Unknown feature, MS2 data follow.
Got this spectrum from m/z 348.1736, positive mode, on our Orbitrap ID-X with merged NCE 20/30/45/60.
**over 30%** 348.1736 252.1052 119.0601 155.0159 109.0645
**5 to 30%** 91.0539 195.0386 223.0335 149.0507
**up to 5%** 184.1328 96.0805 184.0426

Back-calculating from [M+H]+, 348.1736 - 1.0073 yields a neutral mass of 347.1663 Da.
Exam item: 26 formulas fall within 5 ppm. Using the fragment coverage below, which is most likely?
C18H25N3O2S -1.2 ppm, 91%
C13H26ClN7S +1.2 ppm, 76%
C16H19F2N7 -1.9 ppm, 78%
C15H26FN3O3S -4.5 ppm, 90%
Chosen: C18H25N3O2S. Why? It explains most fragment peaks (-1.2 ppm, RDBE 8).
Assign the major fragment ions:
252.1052 C13H18NO2S+, loss of C5H8N2
184.0426 C8H10NO2S+, loss of C10H16N2
155.0159 C7H7O2S+, loss of C11H19N3
149.0507 C5H11NO2S+, loss of C13H15N2
119.0601 C7H7N2+, loss of C11H19NO2S
96.0805 C6H10N+, loss of C12H16N2O2S
91.0539 C7H7+, loss of C11H19N3O2S
So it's CCc1nccn1CC1CCN(S(=O)(=O)c2ccc(C)cc2)CC1, which fits C18H25N3O2S.
